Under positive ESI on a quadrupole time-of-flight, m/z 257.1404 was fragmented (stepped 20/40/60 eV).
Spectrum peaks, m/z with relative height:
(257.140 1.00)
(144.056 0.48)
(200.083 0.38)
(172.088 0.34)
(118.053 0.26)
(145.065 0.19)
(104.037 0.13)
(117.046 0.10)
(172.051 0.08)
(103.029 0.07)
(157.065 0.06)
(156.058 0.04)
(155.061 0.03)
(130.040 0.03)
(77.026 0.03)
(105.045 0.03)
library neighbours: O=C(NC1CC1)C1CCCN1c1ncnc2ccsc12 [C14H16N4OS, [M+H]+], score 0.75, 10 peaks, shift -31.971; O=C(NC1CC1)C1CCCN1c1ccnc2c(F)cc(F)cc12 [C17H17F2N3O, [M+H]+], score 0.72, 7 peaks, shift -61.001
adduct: [M+H]+
formula: C14H16N4O
fragments: 200.083 C11H10N3O+; 172.088 C10H10N3+; 144.056 C8H6N3+; 118.053 C7H6N2+; 104.037 C6H4N2+
rdbe: 9
groups: amide, nitrile, pyridine, pyrrolidine
smiles: N#Cc1ccc(N2CCCC2C(=O)NC2CC2)cn1
name: 1-(6-cyanopyridin-3-yl)-N-cyclopropylpyrrolidine-2-carboxamide
